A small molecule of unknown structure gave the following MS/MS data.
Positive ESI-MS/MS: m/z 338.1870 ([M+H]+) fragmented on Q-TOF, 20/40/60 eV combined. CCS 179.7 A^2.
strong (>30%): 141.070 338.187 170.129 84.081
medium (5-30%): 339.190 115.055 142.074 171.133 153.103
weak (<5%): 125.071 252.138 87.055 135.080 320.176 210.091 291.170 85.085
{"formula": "C20H23N3O2", "smiles": "O=C(Cc1cccc2ccccc12)N1CCC(N2CCNC2=O)CC1"}
